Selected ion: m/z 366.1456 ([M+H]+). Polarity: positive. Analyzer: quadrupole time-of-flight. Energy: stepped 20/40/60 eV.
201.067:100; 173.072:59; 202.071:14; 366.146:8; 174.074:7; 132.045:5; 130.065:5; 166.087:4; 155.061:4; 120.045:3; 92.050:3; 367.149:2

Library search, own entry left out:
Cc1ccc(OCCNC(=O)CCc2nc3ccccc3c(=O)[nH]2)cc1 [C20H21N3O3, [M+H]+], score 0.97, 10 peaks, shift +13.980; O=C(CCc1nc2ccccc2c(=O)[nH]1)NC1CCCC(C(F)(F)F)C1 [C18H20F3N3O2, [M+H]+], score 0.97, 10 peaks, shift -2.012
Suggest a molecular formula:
C20H19N3O4
Annotate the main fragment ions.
201.067 C11H9N2O2+; 173.072 C10H9N2O+; 166.087 C9H12NO2+; 132.045 C8H6NO+; 130.065 C9H8N+
Determine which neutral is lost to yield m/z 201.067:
C9H11NO2
Report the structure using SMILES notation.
O=C(CCc1nc2ccccc2c(=O)[nH]1)Nc1ccc2c(c1)OCCCO2
